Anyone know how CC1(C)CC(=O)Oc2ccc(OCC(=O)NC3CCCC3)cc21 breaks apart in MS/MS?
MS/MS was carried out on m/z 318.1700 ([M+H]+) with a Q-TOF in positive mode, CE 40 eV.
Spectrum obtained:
S (> 30 %): [133.065 [C9H9O+] 163.076 [C10H11O2+] 177.091 [C11H13O2+] 205.086 [C12H13O3+]]
M (5–30 %): [105.070 [C8H9+] 123.044 [C7H7O2+] 150.068 [C9H10O2+] 175.076 [C11H11O2+] 177.055 [C10H9O3+] 192.078 [C11H12O3+] 203.082]
CCS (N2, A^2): 189.3
